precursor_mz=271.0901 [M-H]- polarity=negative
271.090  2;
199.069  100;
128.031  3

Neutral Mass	272.0972
Candidate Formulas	C12H14F2N2O3 (+0.5 ppm), C13H18FO3P (-1.4 ppm), C15H13FN2O2 (+4.7 ppm), C7H17FN4O4S (+7.1 ppm), C12H17FN2O2S (-7.7 ppm); 28 CHNOPSFCl formulas within 10 ppm
Formula	C12H14F2N2O3
Precursor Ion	C12H13F2N2O3-
Fragments	199.069 C9H9F2N2O-, 128.031 C6H4F2N-
Smiles	CN(CCC(=O)O)CC(=O)Nc1cc(F)cc(F)c1
Name	3-({[(3,5-difluorophenyl)carbamoyl]methyl}(methyl)amino)propanoic acid
Instrument	Bruker timsTOF Pro 2
Collision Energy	20 eV
Ccs	158.3
